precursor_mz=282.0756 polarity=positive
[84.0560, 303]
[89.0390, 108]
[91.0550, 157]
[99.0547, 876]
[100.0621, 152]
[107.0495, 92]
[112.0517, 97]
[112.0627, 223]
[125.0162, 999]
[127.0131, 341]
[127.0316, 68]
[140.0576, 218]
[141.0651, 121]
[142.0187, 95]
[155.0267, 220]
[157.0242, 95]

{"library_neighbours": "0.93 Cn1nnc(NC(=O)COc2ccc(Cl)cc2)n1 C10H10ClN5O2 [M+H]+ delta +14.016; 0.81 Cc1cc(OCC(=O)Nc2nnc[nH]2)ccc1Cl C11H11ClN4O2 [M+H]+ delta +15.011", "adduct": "[M+H]+", "candidate_formulas": "C14H13F2NOS (-1.0 ppm), C11H12ClN5O2 (+1.3 ppm), C16H11NO4 (-1.7 ppm), C11H20ClNOS2 (+3.0 ppm), C8H15F4NO3S (-9.1 ppm); 37 CHNOPSFCl formulas within 10 ppm", "formula": "C11H12ClN5O2", "fragments": "155.0267 C8H8ClO+; 140.0576 C4H6N5O+; 125.0162 C7H6Cl+; 112.0627 C3H6N5+; 91.0550 C7H7+", "smiles": "N(C(=O)COc1ccc(Cl)cc1C)c1nnn(C)n1", "instrument": "Bruker timsTOF Pro 2", "collision_energy": "40 eV", "ccs": "165.8"}
